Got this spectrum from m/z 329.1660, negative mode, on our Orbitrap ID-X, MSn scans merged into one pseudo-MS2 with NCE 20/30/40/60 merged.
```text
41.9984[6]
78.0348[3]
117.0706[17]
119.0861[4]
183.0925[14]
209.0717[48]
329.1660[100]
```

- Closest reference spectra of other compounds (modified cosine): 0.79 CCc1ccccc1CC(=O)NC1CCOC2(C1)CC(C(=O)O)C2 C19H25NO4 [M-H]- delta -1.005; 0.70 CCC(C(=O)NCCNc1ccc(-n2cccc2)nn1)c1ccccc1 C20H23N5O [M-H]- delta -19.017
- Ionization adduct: [M-H]-
- Possible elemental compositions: C22H22N2O (+0.2 ppm), C12H20F2N8O (+1.4 ppm), C19H23FN2O2 (-3.3 ppm), C12H28FN2O5P (+3.9 ppm); 18 CHNOPSFCl formulas within 5 ppm
- Anyone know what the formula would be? C22H22N2O
- Which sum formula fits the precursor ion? C22H21N2O-
- Which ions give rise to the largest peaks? 209.0717 C13H9N2O-; 183.0925 C12H11N2-; 119.0861 C9H11-; 117.0706 C9H9-; 41.9984 CNO-
- How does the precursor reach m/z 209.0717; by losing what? C9H12
- Diagnostic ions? 41.9984 = cyanate
- Structural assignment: CCC(C(=O)Nc1ccc(Cc2ccncc2)cc1)c1ccccc1
